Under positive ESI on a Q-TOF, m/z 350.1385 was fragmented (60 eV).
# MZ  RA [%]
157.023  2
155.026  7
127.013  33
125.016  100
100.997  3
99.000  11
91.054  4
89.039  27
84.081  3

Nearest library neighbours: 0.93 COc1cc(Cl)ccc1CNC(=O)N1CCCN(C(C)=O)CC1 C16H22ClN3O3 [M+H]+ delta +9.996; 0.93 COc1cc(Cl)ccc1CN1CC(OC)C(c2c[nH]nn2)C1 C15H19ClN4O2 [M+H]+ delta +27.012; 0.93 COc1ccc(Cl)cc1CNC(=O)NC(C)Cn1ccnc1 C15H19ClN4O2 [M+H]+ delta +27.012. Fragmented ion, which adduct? [M+H]+. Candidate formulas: C16H20ClN5O2 (+1.9 ppm), C18H20FNO5 (-3.8 ppm), C12H26F2NO4PS (+6.9 ppm); 71 CHNOPSFCl formulas within 10 ppm. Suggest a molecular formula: C16H20ClN5O2. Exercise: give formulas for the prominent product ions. 155.026 C8H8ClO+; 125.016 C7H6Cl+; 99.000 C5H4Cl+; 91.054 C7H7+; 89.039 C7H5+. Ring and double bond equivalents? 9. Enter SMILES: COc1cc(Cl)ccc1CNC(=O)c1cn(C2CCNCC2)nn1.
